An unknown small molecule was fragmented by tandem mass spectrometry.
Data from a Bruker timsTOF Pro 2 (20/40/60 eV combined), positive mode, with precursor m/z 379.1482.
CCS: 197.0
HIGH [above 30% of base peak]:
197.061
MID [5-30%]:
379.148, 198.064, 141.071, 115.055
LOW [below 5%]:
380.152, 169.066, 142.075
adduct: [M+H]+
formula: C22H22N2O2S
smiles: Cc1cnc(C2CCN(C(=O)c3ccc(Oc4ccccc4)cc3)CC2)s1
